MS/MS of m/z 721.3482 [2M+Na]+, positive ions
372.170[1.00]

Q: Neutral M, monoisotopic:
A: 349.1790
Q: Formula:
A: C21H23N3O2
Q: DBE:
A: 12
Q: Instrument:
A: Bruker timsTOF Pro 2
Q: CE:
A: 20 eV
Q: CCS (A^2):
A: 263.8
